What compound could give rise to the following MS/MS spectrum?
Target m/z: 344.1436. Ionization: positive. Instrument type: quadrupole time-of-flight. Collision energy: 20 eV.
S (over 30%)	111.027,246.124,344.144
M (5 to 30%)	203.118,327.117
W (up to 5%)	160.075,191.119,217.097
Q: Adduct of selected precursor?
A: [M+H]+
Q: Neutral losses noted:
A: H3N (ammonia) to 327.117
Q: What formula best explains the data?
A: C18H21N3O2S
Q: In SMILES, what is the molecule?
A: Cc1cscc1CNC(=O)N1CC2CC(C1)c1cccc(=O)n1C2
